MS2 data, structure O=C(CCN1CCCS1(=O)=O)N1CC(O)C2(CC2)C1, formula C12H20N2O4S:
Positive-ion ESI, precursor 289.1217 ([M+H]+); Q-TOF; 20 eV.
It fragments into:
96.081 100 C6H10N+
114.092 3 C6H12NO+
134.028 28 C4H8NO2S+
168.102 2 C9H14NO2+
271.112 25 C12H19N2O3S+
289.122 11 C12H21N2O4S+
